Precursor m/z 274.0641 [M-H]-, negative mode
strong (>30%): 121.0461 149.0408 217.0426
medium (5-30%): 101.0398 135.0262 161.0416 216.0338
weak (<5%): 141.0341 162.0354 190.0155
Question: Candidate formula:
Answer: C13H10FN3O3
Question: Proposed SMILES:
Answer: Cc1nonc1NC(=O)c1oc2ccc(F)cc2c1C
Question: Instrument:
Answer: Bruker timsTOF Pro 2
Question: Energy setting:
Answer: 40 eV
Question: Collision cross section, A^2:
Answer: 160.5
